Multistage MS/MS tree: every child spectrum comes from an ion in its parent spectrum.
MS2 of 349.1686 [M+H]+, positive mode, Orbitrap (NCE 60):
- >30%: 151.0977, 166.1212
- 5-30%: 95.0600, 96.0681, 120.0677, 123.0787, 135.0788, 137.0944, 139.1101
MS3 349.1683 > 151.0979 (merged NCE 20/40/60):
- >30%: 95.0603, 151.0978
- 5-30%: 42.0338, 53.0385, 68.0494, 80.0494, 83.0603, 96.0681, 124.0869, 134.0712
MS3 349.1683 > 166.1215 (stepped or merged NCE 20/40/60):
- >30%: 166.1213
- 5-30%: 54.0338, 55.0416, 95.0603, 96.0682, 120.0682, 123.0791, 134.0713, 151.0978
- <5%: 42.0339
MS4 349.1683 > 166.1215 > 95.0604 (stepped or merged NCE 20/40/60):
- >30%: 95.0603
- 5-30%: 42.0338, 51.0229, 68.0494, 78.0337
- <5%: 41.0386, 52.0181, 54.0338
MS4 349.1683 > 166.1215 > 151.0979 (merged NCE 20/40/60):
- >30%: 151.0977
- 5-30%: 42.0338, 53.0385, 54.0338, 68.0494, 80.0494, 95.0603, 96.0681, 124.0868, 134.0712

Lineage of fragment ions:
C17H25N4O2S+ -(C10H14O2S)-> C7H11N4+
C17H25N4O2S+ -(C9H11O2S)-> C8H14N4+ -(CH3)-> C7H11N4+
- Elemental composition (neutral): C17H24N4O2S
- SMILES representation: Cc1cc(C)c(S(=O)(=O)Nc2c(C)nc(N(C)C)nc2C)cc1C
